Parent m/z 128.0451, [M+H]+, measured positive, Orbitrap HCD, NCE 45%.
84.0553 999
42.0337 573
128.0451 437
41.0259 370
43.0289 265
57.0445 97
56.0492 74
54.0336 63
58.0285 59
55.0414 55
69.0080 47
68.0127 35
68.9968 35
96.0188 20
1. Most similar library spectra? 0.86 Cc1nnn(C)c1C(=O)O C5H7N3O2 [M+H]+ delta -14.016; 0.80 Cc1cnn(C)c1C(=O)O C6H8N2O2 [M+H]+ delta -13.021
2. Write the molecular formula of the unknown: C4H5N3O2
3. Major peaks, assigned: 84.0553 C3H6N3+
